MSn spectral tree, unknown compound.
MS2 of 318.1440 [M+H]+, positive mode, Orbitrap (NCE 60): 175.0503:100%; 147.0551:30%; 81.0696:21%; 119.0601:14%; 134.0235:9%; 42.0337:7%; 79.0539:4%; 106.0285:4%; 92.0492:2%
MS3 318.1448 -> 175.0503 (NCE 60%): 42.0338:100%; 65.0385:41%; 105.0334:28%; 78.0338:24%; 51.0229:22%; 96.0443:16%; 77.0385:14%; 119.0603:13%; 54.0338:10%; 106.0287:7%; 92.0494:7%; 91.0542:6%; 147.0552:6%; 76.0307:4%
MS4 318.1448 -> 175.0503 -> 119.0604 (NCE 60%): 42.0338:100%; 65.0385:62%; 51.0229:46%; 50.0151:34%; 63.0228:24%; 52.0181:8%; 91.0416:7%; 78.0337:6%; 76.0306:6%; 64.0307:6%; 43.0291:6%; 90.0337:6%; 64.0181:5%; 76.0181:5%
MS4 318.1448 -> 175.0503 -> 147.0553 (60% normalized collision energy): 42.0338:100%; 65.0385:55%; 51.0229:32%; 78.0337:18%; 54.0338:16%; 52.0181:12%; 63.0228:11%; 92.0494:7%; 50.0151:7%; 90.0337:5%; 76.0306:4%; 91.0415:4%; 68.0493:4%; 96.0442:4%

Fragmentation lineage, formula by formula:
C16H20N3O4+ -(C7H13NO2)-> C9H7N2O2+ -(C2O2)-> C7H7N2+
C16H20N3O4+ -(C7H13NO2)-> C9H7N2O2+ -(CO)-> C8H7N2O+
formula: C16H19N3O4
smiles: Cn1cc(C(=O)NC2CCC(C(=O)O)CC2)c(-c2ccco2)n1
